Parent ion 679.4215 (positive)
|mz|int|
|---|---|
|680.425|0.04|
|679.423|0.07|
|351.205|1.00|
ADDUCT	[2M+Na]+
NEUTRAL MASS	328.2151
FORMULA	C20H28N2O2
INSTRUMENT	Bruker timsTOF Pro 2
COLLISION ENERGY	20 eV
CCS	262.3
